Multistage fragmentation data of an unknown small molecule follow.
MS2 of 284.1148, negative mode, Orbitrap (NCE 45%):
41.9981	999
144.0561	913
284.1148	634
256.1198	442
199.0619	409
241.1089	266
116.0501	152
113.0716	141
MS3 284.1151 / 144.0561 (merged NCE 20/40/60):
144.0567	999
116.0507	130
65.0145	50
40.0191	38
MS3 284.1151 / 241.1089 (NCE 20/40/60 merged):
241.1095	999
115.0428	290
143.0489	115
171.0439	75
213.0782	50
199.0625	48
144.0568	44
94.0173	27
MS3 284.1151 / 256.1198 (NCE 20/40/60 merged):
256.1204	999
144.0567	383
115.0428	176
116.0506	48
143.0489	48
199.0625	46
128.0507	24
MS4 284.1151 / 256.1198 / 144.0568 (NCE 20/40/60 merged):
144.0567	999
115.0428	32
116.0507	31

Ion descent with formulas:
C14H14N5O2-, minus C6H8N2O2 gives C8H6N3-
C14H14N5O2-, minus CHNO gives C13H13N4O-
C14H14N5O2-, minus CO gives C13H14N5O-, minus C5H8N2O gives C8H6N3-
Q: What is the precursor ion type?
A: [M-H]-
Q: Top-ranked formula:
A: C14H15N5O2
Q: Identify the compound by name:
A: 4-[3-(pyridin-4-yl)-1H-pyrazole-4-carbonyl]-1,4-diazepan-2-one
Q: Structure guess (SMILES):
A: O=C1CN(C(=O)c2cn[nH]c2-c2ccncc2)CCCN1
